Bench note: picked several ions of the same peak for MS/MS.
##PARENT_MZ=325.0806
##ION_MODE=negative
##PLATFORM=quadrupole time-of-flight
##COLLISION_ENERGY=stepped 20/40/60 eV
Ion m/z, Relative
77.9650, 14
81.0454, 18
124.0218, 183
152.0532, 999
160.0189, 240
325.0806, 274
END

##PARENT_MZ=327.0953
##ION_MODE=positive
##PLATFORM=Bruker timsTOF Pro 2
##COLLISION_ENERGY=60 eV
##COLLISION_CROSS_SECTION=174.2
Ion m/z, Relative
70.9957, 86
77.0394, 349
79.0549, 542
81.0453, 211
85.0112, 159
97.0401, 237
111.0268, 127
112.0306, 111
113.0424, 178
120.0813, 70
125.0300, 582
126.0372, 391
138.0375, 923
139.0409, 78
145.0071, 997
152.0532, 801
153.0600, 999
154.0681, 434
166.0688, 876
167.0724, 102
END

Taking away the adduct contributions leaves 326.0879 from 325.0806 as [M-H]-, 326.0880 from 327.0953 as [M+H]+.
- Formula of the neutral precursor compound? C13H18N4O2S2
- Assigned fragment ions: from the [M-H]- precursor, 160.0189 C4H6N3O2S-; 152.0532 C8H10NS-; 124.0218 C6H6NS-
- Give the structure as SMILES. Cn1cc(S(=O)(=O)NCCc2nc3c(s2)CCCC3)cn1
